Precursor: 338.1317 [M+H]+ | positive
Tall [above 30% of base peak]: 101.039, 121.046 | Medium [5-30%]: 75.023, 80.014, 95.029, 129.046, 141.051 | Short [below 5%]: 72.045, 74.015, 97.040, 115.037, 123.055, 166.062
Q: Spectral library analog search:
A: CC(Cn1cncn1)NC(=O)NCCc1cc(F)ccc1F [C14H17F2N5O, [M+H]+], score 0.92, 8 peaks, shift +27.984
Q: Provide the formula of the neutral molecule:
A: C16H17F2N3O3
Q: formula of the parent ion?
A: C16H18F2N3O3+
Q: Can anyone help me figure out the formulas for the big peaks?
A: 141.051 C8H7F2+; 123.055 C6H7N2O+; 95.029 C6H4F+; 80.014 C4H2NO+; 75.023 C6H3+
Q: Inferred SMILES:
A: COCCn1nc(C(=O)NC(C)c2cc(F)ccc2F)ccc1=O
Q: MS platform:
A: Bruker timsTOF Pro 2
Q: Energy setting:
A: 60 eV
Q: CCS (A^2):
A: 181.9
